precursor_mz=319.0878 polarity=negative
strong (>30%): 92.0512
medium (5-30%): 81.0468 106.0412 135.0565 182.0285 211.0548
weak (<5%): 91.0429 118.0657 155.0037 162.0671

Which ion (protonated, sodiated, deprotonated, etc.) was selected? [M-H]-
Assigned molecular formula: C14H16N4O3S
Detected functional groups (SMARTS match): amide; aniline nitrogen; sulfonamide; benzene ring; pyrazole
Q: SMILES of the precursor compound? Cc1cc(C(=O)N2CC(S(=O)(=O)Nc3ccccc3)C2)[nH]n1
Instrument: Bruker timsTOF Pro 2
Collision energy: 40 eV
CCS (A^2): 175.0
